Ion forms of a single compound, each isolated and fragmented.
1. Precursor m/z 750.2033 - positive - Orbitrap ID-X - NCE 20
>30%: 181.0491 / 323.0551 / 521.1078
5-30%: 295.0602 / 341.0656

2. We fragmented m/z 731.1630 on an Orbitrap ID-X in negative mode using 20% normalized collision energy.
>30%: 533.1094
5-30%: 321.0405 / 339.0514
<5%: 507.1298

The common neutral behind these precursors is 732.1695 from 750.2033 as [M+NH4]+; 732.1703 from 731.1630 as [M-H]-.
Q: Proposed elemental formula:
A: C37H32O16
Q: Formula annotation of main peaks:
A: from the [M+NH4]+ precursor, 521.1078 C27H21O11+, 341.0656 C18H13O7+, 323.0551 C18H11O6+, 295.0602 C17H11O5+, 181.0491 C9H9O4+
Q: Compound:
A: 9''-Methyl salvianolate B
Q: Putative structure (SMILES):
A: COC(=O)C(Cc1ccc(O)c(O)c1)OC(=O)C1c2c(C=CC(=O)OC(Cc3ccc(O)c(O)c3)C(=O)O)ccc(O)c2OC1c1ccc(O)c(O)c1
